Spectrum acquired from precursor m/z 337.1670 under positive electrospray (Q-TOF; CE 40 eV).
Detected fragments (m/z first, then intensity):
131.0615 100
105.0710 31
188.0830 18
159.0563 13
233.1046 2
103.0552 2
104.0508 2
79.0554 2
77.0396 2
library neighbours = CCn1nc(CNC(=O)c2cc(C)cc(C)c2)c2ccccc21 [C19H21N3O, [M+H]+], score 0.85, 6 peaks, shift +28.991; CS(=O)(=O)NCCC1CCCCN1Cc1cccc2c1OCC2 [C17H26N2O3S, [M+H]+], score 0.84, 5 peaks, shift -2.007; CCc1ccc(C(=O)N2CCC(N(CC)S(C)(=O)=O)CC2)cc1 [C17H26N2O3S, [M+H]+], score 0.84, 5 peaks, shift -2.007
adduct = [M+H]+
formula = C19H20N4O2
fragments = 188.0830 C10H10N3O+, 159.0563 C9H7N2O+, 131.0615 C8H7N2+, 105.0710 C8H9+
rdbe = 12
groups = amide, benzene ring, pyridine
smiles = c12cccnc1[nH]cc2CC(=O)N(CC(N)=O)C(C)c1ccccc1
name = 2-{N-[(1R)-1-phenylethyl]-2-{1H-pyrrolo[2,3-b]pyridin-3-yl}acetamido}acetamide
